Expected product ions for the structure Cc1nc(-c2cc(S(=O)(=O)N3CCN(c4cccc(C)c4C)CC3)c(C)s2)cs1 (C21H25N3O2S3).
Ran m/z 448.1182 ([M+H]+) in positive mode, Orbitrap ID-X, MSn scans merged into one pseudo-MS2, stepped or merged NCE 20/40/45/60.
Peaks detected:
S over 30% | 105.0698, 117.0572, 132.0807, 148.1120, 448.1180
M 5 to 30% | 79.0541, 95.0490, 190.1464
